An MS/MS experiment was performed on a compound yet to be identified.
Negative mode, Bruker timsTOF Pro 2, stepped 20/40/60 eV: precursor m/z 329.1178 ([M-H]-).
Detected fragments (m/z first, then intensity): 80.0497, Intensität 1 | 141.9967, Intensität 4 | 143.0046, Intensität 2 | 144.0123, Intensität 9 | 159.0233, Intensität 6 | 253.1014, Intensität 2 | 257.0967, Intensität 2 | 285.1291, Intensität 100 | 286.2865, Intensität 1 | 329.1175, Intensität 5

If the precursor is [M-H]-, then M = 329.1178 + 1.0073 = 330.1251 Da.
Formula: C14H22N2O5S, +0.4 ppm, RDBE 5 (one of 66 candidates at 10 ppm).
Interpretation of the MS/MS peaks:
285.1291 C13H21N2O3S-, loss of carbon dioxide (CO2)
159.0233 C5H7N2O2S-, loss of C9H14O3
144.0123 C5H6NO2S-, loss of C9H15NO3
141.9967 C5H4NO2S-, loss of C9H17NO3
Fragments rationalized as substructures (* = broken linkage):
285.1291 *c1cc(S(=O)(=O)NCCC2(COC)CCC2)cn1C
159.0233 *NS(=O)(=O)c1cc(*)n(C)c1
144.0123 *c1cc(S(*)(=O)=O)cn1C
141.9967 *c1cc(S(*)(=O)=O)cn1C
The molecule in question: 4-({2-[1-(methoxymethyl)cyclobutyl]ethyl}sulfamoyl)-1-methyl-1H-pyrrole-2-carboxylic acid (C14H22N2O5S), SMILES COCC1(CCNS(=O)(=O)c2cc(C(=O)O)n(C)c2)CCC1.
